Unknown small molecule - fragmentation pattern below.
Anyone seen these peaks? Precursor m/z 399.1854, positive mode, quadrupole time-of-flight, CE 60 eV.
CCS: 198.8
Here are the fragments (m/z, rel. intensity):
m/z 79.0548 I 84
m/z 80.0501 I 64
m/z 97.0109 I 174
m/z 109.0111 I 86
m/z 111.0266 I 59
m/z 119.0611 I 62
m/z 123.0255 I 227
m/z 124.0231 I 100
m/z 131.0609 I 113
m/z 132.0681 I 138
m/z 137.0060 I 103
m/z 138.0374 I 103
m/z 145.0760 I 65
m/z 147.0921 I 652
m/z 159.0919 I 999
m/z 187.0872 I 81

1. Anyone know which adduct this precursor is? [M+H]+
2. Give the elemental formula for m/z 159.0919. C10H11N2+
3. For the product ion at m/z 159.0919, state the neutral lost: C11H16N2O2S
4. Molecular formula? C21H26N4O2S
5. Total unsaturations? 11
6. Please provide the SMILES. CCc1nc2ccccc2n1CC(=O)NCC(c1cccs1)N1CCOCC1
